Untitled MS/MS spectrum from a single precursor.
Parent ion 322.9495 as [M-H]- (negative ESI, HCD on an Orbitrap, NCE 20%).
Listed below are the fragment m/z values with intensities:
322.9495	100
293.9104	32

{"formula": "C12H9BrN2O2S", "smiles": "CCOc1c(Br)ccc2c1sc1nc[nH]c(=O)c12"}
